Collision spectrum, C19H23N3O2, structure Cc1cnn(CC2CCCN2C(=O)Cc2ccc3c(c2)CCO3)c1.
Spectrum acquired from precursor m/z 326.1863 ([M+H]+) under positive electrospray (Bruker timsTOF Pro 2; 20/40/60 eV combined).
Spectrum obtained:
m/z (Th)	abundance
77.039	2
79.054	3
84.081	27
103.055	2
105.070	7
133.065	67
166.134	11
214.123	3
244.134	100
326.187	28
Collision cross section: 181.6
